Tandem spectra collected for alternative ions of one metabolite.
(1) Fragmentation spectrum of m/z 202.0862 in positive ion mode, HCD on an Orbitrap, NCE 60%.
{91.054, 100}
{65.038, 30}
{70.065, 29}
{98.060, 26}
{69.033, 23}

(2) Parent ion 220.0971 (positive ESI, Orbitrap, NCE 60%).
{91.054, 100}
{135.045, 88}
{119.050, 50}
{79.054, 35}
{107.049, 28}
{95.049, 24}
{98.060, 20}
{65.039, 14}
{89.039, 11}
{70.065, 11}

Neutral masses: 219.0895 from 202.0862 as [M+H-H2O]+, 219.0898 from 220.0971 as [M+H]+.
So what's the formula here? C12H13NO3
Write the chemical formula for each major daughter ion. from the [M+H]+ precursor, 135.045 C8H7O2+; 119.050 C8H7O+; 107.049 C7H7O+; 91.054 C7H7+; 79.054 C6H7+
Structure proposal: O=C(O)c1cccc(CN2CCCC2=O)c1
